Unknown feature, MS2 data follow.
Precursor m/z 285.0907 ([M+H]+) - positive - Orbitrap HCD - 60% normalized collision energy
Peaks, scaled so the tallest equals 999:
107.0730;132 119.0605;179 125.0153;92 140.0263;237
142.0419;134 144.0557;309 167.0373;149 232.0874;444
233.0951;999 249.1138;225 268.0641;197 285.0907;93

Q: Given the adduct [M+H]+, what is the neutral mass? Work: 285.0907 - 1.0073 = 284.0834 Da.
Of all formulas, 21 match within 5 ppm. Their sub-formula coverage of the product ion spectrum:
C10H10F2N6O2 +0.3 ppm, 78%
C12H16N2O4S +1.2 ppm, 68%
C11H14FN4O2P -1.5 ppm, 86%
C15H13ClN4 +1.9 ppm, 86%
C13H9FN6O +4.4 ppm, 67%
Coverage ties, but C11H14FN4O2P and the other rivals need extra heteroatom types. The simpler C15H13ClN4 is right (+1.9 ppm; RDBE 11).
Assigned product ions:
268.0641 C15H11ClN3+, loss of ammonia (H3N)
249.1138 C15H13N4+, loss of hydrogen chloride (ClH)
233.0951 C15H11N3+, loss of ClH3N
232.0874 C15H10N3+, loss of ClH4N
144.0557 C8H6N3+, loss of C7H8ClN
142.0419 C7H9ClN+, loss of C8H5N3
140.0263 C7H7ClN+, loss of C8H7N3
Substructure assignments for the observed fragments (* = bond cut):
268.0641 *c1nc(Nc2ccc(C)c(Cl)c2)nc2ccccc12
249.1138 *c1cc(Nc2nc(N)c3ccccc3n2)ccc1C
233.0951 *c1cc(Nc2nc(*)c3ccccc3n2)ccc1C
232.0874 *c1cc(Nc2nc(*)c3ccccc3n2)ccc1C
Taken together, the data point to RPW-24 (C15H13ClN4; c1cc(C)c(Cl)cc1Nc1nc(N)c2ccccc2n1).
Is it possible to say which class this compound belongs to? Diazanaphthalenes / Benzodiazines
